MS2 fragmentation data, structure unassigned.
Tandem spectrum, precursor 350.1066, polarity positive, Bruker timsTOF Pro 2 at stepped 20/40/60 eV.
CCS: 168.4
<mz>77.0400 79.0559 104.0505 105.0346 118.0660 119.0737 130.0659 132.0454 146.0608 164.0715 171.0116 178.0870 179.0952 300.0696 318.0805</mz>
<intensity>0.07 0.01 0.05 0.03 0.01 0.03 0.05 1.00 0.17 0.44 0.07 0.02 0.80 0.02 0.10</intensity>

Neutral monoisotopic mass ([M+H]+): 350.1066 - 1.0073 = 349.0993 Da
83 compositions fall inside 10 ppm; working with C17H19NO5S (+2.7 ppm; RDBE 9).
Observed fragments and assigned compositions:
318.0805 C16H16NO4S+, loss of methanol (CH4O)
179.0952 C10H13NO2+, loss of C7H7O3S
171.0116 C7H7O3S+, loss of C10H13NO2
164.0715 C9H10NO2+, loss of C8H10O3S
146.0608 C9H8NO+, loss of C8H12O4S
132.0454 C8H6NO+, loss of C9H14O4S
77.0400 C6H5+, loss of C11H15NO5S; phenyl
Cleaved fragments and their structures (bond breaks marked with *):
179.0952 *N(CC)c1ccccc1C(=O)OC
171.0116 *S(=O)(=O)c1ccccc1OC
146.0608 *C(=O)c1ccccc1N(*)CC
Answer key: methyl 2-(N-ethyl-2-methoxybenzenesulfonamido)benzoate (C17H19NO5S); SMILES CCN(c1ccccc1C(=O)OC)S(=O)(=O)c1ccccc1OC
